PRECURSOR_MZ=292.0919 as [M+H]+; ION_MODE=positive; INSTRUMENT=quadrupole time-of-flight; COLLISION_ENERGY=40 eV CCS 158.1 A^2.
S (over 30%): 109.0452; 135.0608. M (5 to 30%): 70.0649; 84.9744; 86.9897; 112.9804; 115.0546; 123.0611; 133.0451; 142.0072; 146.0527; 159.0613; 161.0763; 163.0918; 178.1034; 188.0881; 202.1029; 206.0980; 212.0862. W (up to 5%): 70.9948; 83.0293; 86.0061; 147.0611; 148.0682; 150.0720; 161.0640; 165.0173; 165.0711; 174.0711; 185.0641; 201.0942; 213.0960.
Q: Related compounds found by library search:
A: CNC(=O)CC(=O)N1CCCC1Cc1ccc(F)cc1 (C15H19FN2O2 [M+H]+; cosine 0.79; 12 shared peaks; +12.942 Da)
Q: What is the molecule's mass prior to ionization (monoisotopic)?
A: 291.0842
Q: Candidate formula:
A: C14H14FN3OS
Q: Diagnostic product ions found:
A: 109.0452 = fluorobenzyl
Q: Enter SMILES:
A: O=C(c1csnn1)N1CCCC1Cc1cccc(F)c1
